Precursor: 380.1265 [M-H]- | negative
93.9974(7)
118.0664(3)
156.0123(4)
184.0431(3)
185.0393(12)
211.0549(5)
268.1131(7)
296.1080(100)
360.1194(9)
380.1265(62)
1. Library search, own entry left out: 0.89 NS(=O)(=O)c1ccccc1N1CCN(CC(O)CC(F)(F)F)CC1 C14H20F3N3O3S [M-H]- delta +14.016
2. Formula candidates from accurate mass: C15H22F3N3O3S (+1.0 ppm), C10H26ClFN5O5P (-1.7 ppm), C16H15F4N7 (+3.3 ppm); 112 CHNOPSFCl formulas within 10 ppm
3. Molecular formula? C15H22F3N3O3S
4. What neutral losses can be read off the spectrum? FH (hydrogen fluoride) to 360.1194
5. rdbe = 5
6. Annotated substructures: alcohol, tertiary amine, aniline nitrogen, sulfonamide, benzene ring, piperazine, trifluoromethyl
7. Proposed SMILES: CNS(=O)(=O)c1ccccc1N1CCN(CC(O)CC(F)(F)F)CC1
8. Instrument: Bruker timsTOF Pro 2
9. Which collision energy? 20/40/60 eV combined
10. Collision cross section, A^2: 182.0
